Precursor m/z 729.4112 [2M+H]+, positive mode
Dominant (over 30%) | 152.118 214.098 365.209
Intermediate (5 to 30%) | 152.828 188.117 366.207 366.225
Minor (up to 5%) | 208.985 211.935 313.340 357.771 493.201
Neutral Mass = 364.2012
Formula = C20H24N6O
Fragments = 365.209 C20H25N6O+; 214.098 C12H12N3O+; 152.118 C8H14N3+
Rdbe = 12
Groups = urea; benzene ring; piperidine; pyrazole
Smiles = c1cc(C)cc(C)c1-n1cc(NC(=O)N2CCCCC2c2cn[nH]c2)cn1
Instrument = Bruker timsTOF Pro 2
Collision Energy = 40 eV
Ccs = 275.0
